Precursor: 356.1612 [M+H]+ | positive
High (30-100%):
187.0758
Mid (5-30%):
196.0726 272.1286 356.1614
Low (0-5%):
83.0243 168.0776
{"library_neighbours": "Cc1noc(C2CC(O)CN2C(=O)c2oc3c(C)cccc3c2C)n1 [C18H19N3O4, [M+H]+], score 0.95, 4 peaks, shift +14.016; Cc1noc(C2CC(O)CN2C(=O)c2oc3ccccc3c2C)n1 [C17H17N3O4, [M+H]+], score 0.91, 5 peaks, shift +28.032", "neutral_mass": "355.1532", "candidate_formulas": "C19H21N3O4 (+2.0 ppm), C15H28F2NO2PS (-2.0 ppm), C16H25ClF3NO2 (+3.8 ppm), C19H22ClN5 (-6.9 ppm); 57 CHNOPSFCl formulas within 10 ppm", "formula": "C19H21N3O4", "fragments": "272.1286 C16H18NO3+, 196.0726 C8H10N3O3+, 187.0758 C12H11O2+", "smiles": "Cc1noc(C2CC(O)CN2C(=O)c2oc3c(C)ccc(C)c3c2C)n1", "instrument": "Bruker timsTOF Pro 2", "collision_energy": "20 eV", "ccs": "183.9"}
